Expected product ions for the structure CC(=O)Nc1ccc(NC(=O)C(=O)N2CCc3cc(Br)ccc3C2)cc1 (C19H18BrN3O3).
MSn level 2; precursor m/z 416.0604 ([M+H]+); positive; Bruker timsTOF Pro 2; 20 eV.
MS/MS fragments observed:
high (>30%) | 237.987
mid (5-30%) | 416.061	133.076	159.068	212.008
low (<5%) | 388.068	116.062
Collision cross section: 206.2
